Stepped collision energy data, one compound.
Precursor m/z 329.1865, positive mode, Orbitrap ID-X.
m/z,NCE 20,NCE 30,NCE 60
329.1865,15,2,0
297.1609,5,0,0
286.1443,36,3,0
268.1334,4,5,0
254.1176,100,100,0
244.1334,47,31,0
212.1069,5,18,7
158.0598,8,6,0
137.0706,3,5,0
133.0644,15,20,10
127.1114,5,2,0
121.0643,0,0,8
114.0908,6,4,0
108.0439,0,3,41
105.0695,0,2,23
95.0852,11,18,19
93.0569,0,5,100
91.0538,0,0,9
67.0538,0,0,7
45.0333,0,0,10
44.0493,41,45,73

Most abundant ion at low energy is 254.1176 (C16H16NO2+); at high energy it is 93.0569 (C6H7N+).
In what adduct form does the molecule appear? [M+H]+. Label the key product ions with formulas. 286.1443 C17H20NO3+; 254.1176 C16H16NO2+; 244.1334 C15H18NO2+; 212.1069 C14H14NO+; 133.0644 C9H9O+; 108.0439 C6H6NO+; 105.0695 C8H9+; 95.0852 C7H11+. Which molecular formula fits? C19H24N2O3. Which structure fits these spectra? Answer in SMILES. COCCc1ccc(Oc2ccc(NC(=O)CC(C)N)cc2)cc1.
